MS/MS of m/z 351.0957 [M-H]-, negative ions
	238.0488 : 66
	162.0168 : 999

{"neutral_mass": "352.1035", "formula": "C17H15F3N2O3", "fragments": "238.0488 C12H7F3NO-; 162.0168 C6H3F3NO-", "groups": "amide; benzene ring; pyridine; trifluoromethyl", "smiles": "c1cc(Oc2ccc(C(=O)NC3CCOC3)cc2)ncc1C(F)(F)F", "name": "N-(oxolan-3-yl)-4-{[5-(trifluoromethyl)pyridin-2-yl]oxy}benzamide", "instrument": "Bruker timsTOF Pro 2", "collision_energy": "40 eV", "ccs": "189.5"}
